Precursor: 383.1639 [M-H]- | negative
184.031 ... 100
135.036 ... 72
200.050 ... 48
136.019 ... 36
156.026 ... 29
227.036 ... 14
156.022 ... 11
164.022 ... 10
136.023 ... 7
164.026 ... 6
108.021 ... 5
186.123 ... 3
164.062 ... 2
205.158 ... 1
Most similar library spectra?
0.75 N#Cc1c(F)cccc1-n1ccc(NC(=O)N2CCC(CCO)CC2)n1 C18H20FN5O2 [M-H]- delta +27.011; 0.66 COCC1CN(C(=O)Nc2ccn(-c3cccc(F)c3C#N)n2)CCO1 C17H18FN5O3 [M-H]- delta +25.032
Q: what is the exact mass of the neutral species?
384.1710
Formula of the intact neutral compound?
C19H21FN6O2
Assign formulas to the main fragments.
184.031 C10H3FN3-, 164.026 C10H2N3-, 108.021 C4H2N3O-
Interpret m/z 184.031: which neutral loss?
C9H17N3O2
Predicted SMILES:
CN1CCOC2CCN(C(=O)Nc3ccn(-c4cccc(F)c4C#N)n3)CC21
Name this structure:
N-[1-(2-cyano-3-fluorophenyl)-1H-pyrazol-3-yl]-4-methyl-octahydro-2H-pyrido[4,3-b][1,4]oxazine-6-carboxamide
MS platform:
Bruker timsTOF Pro 2
Collision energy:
60 eV
CCS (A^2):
197.8
